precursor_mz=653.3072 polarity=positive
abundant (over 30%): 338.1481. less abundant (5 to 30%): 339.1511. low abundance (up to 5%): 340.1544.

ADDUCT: [2M+Na]+
FORMULA: C17H21N3O3
FRAGMENTS: 338.1481 C17H21N3NaO3+
INSTRUMENT: Bruker timsTOF Pro 2
COLLISION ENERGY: 40 eV
CCS: 247.1
